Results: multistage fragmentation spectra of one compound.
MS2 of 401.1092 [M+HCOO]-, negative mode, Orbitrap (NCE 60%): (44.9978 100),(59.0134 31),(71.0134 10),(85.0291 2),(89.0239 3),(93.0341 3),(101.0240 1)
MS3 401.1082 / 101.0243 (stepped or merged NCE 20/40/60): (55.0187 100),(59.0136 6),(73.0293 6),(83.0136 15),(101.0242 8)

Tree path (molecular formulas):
C17H21O11-, minus C13H16O8 gives C4H5O3-
FORMULA: C16H20O9
NP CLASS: Terpenoids > Monoterpenoids > Secoiridoid monoterpenoids
SMILES: C=CC1C2=CCOC(=O)C2=COC1OC1OC(CO)C(O)C(O)C1O
NAME: Gentiopicroside
